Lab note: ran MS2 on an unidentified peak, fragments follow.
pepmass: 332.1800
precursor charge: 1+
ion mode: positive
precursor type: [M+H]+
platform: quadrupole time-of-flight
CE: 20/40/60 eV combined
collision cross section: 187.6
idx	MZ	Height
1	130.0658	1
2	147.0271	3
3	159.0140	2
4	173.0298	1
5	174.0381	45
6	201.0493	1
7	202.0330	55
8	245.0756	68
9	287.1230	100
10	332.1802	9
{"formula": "C18H25N3OS", "smiles": "CN(C)CCN(C(=O)c1ccc(-c2nc(C)cs2)cc1)C(C)C"}
